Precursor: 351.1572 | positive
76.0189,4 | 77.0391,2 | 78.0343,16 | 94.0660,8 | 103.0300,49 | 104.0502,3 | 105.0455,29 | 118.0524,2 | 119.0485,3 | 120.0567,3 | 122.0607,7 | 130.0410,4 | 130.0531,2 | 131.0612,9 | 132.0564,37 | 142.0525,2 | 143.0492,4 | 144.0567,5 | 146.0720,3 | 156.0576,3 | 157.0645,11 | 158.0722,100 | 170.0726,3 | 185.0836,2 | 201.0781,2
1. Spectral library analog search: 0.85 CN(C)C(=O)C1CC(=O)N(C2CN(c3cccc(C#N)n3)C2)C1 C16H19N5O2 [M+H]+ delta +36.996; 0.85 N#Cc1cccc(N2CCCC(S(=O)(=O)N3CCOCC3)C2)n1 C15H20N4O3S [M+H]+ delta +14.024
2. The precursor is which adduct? [M+H]+
3. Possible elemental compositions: C18H18N6O2 (+2.3 ppm), C15H24F2N2O3S (+6.7 ppm), C26H19F (+8.1 ppm); 74 CHNOPSFCl formulas within 10 ppm
4. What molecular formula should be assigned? C18H18N6O2
5. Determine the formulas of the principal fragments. 158.0722 C9H8N3+, 132.0564 C7H6N3+, 105.0455 C6H5N2+, 103.0300 C6H3N2+, 78.0343 C5H4N+
6. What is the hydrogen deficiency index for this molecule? 13
7. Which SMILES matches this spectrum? N#Cc1cccnc1N1CC(N2CC(c3nc(C4CC4)no3)CC2=O)C1
8. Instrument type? Bruker timsTOF Pro 2
9. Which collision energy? 60 eV
10. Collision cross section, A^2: 177.0
